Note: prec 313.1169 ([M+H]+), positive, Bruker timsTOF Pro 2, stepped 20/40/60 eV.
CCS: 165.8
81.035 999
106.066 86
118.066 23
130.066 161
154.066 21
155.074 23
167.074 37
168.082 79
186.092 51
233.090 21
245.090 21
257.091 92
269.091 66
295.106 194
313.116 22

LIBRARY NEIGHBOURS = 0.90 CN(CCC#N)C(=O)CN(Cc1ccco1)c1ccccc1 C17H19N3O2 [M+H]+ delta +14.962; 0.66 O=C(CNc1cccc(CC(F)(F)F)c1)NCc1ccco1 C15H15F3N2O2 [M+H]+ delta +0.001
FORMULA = C15H15F3N2O2
FRAGMENTS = 295.106 C15H14F3N2O+
SMILES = O=C(CN(Cc1ccco1)c1ccccc1)NCC(F)(F)F
